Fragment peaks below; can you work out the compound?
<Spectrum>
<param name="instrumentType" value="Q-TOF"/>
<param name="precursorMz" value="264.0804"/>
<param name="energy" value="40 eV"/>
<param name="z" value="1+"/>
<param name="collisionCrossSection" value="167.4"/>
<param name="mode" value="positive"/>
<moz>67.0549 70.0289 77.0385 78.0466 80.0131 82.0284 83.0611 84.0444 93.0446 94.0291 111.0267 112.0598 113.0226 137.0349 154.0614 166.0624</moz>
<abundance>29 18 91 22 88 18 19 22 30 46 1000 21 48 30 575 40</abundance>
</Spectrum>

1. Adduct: [M+H]+
2. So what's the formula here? C12H13N3O2S
3. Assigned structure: Cc1ccsc1CNC(=O)c1ccc(=O)n(C)n1
